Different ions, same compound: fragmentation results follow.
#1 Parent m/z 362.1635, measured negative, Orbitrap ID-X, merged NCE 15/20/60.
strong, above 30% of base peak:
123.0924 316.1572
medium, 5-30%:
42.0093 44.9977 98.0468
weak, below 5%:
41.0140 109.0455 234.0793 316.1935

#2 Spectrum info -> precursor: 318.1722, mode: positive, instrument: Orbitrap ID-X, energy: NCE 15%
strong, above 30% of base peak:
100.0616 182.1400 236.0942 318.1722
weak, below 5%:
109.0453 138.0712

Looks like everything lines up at 317.1653 from 362.1635 as [M+HCOO]-, 317.1649 from 318.1722 as [M+H]+ neutral.
1. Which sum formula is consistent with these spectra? C16H20FN5O
2. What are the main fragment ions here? from the [M+HCOO]- precursor, 316.1572 C16H19FN5O-; 98.0468 C2H4N5-
3. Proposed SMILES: O=C(Cc1ccc(F)cc1)NCc1nnnn1C1CCCCC1
